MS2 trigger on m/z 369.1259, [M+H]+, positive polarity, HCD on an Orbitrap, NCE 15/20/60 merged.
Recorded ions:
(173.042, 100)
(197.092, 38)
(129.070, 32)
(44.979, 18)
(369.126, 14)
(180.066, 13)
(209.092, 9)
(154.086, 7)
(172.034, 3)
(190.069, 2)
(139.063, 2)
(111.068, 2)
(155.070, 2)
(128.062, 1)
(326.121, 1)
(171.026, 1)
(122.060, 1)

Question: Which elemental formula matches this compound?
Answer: C20H20N2O3S
Question: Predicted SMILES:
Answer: COc1cc(NC(=O)NCc2ccccc2-c2ccsc2)cc(OC)c1
